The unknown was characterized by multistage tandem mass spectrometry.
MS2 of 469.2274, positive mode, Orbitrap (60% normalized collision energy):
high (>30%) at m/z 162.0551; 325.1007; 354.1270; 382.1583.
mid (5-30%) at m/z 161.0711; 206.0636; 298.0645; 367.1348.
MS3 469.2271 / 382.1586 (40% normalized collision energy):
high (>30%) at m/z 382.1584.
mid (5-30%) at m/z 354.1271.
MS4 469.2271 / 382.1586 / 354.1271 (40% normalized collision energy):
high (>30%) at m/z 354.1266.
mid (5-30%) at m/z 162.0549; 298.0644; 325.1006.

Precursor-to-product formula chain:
C25H33N4O3S+, minus C4H9NO gives C21H24N3O2S+, minus C2H4 gives C19H20N3O2S+
Precursor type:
[M+H]+
Neutral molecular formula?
C25H32N4O3S
Molecular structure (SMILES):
COc1ccc(-n2c(NCCCN3CCOCC3)nc3sc4c(c3c2=O)CCCCC4)cc1
